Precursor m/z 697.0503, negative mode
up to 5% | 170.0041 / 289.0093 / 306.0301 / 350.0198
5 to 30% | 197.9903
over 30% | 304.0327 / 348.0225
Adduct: [2M-H]-
Formula: C12H15NO7S2
Name: 4-[(1,1-dioxo-1lambda6-thiomorpholin-4-yl)sulfonyl]-3-methoxybenzoic acid
Smiles: COc1cc(C(=O)O)ccc1S(=O)(=O)N1CCS(=O)(=O)CC1
Instrument: Bruker timsTOF Pro 2
Collision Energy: stepped 20/40/60 eV
Ccs: 241.1
